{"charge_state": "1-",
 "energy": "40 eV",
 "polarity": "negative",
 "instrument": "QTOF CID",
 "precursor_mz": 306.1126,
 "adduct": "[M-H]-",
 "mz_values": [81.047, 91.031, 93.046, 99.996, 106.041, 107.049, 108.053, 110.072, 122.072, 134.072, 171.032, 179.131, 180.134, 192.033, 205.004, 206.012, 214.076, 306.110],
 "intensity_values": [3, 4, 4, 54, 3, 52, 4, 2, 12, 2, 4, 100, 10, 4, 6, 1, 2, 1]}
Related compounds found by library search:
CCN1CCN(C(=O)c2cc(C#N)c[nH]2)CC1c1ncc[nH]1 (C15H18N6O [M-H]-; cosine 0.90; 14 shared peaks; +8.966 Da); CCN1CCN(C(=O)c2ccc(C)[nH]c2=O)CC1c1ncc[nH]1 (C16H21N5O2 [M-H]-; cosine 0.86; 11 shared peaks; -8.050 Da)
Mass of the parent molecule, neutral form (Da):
307.1200
Formula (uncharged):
C14H18ClN5O
Peak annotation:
179.131 C9H15N4-, 122.072 C6H8N3-, 99.996 C4H3ClN-
DBE:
8
Inferred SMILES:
CCN1CCN(C(=O)c2cc(Cl)c[nH]2)CC1c1ncc[nH]1
